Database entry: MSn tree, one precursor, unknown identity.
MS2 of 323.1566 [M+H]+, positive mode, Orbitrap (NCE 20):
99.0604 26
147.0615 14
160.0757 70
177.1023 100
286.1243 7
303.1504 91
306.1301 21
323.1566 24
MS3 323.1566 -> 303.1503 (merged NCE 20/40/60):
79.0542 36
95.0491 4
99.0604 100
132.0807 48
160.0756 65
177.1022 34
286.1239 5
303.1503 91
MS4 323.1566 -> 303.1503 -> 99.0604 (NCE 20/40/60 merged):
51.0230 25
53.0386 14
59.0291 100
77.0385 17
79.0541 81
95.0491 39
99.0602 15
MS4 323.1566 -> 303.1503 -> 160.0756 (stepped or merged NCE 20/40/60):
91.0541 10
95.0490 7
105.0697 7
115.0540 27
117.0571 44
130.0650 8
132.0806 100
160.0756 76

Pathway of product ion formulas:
C17H21F2N2O2+ -(FH)-> C17H20FN2O2+ -(C11H12N2O2)-> C6H8F+
C17H21F2N2O2+ -(FH)-> C17H20FN2O2+ -(C7H10FNO)-> C10H10NO+
What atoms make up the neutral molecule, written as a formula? C17H20F2N2O2. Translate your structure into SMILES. NC(=O)C1Cc2ccccc2N(C(=O)C2CCCC(F)(F)C2)C1.
